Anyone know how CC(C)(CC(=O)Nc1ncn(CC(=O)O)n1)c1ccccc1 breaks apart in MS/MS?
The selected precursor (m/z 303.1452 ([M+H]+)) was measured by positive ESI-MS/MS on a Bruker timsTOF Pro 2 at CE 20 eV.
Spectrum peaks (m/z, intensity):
m/z  intensità  assegnazione
303.1456  100  C15H19N4O3+
119.0863  83  C9H11+
185.0678  64  C6H9N4O3+
143.0568  11  C4H7N4O2+
167.0569  9  C6H7N4O2+
91.0548  5
153.0666  4
285.1350  4  C15H17N4O2+
225.0983  3  C9H13N4O3+
CCS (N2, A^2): 172.0
